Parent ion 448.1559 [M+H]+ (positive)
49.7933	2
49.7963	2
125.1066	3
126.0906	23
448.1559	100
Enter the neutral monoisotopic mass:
447.1496
State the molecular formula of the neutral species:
C21H26ClN5O2S
Library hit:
2-[4-(4-chlorophenyl)piperazin-1-yl]-N-[3-(2-oxopyrrolidin-1-yl)propyl]-1,3-thiazole-4-carboxamide
Predicted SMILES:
O=C(NCCCN1CCCC1=O)c1csc(N2CCN(c3ccc(Cl)cc3)CC2)n1
Instrument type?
Orbitrap ID-X
CE:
NCE 20
